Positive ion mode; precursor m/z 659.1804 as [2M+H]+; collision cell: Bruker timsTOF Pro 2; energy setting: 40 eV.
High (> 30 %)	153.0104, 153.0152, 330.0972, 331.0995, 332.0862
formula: C15H20ClNO3S
fragments: 153.0104 C8H6ClO+
smiles: Cc1ccc(C(=O)N(C(C)CS(C)(=O)=O)C2CC2)c(Cl)c1
